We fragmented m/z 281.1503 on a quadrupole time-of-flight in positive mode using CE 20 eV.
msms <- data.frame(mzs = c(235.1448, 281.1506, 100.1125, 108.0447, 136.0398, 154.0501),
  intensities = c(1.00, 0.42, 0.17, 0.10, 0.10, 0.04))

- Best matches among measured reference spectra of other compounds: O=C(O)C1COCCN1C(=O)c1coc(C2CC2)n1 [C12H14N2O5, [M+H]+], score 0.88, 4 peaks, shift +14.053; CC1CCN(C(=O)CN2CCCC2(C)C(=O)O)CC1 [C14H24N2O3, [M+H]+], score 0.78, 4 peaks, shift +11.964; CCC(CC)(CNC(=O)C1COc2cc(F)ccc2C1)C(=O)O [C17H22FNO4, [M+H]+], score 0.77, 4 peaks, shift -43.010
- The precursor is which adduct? [M+H]+
- Formulas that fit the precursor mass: C14H26ClFS (+0.9 ppm), C14H20N2O4 (+2.6 ppm), C17H19F3 (-3.1 ppm), C12H17FN6O (-6.3 ppm), C14H21ClN4 (-8.7 ppm); 19 CHNOPSFCl formulas within 10 ppm
- What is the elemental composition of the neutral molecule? C14H20N2O4
- Major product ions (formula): 235.1448 C13H19N2O2+, 108.0447 C6H6NO+, 100.1125 C6H14N+
- In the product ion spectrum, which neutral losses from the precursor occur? CH2O2 (formic acid (or H2O + CO)) to 235.1448
- Enter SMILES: COc1ccnc(C(=O)N(C)C(CC(C)C)C(=O)O)c1
- What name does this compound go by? (2S)-2-[1-(4-methoxypyridin-2-yl)-N-methylformamido]-4-methylpentanoic acid
